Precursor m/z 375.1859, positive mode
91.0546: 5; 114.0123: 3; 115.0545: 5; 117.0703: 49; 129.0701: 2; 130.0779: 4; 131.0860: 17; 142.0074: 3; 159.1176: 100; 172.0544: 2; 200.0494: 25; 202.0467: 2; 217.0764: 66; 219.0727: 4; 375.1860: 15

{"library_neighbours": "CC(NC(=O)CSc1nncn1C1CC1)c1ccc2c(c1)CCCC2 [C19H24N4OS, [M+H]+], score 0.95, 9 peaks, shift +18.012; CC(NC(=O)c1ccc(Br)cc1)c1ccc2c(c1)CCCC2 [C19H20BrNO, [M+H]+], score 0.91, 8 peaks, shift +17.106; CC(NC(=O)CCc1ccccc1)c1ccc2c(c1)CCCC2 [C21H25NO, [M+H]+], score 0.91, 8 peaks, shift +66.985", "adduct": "[M+H]+", "candidate_formulas": "C18H31ClN2O2S (-2.3 ppm), C19H26N4O2S (+2.6 ppm), C26H27Cl (-4.0 ppm), C21H27ClN2O2 (+6.7 ppm), C19H29F2O3P (-9.7 ppm); 77 CHNOPSFCl formulas within 10 ppm", "formula": "C19H26N4O2S", "fragments": "159.1176 C12H15+; 131.0860 C10H11+; 117.0703 C9H9+; 115.0545 C9H7+; 91.0546 C7H7+", "diagnostic_ions": "91.0546 = benzyl/tropylium", "smiles": "COCCn1cnnc1SCC(=O)NC(C)c1ccc2c(c1)CCCC2", "instrument": "Bruker timsTOF Pro 2", "collision_energy": "20/40/60 eV combined", "ccs": "200.2"}
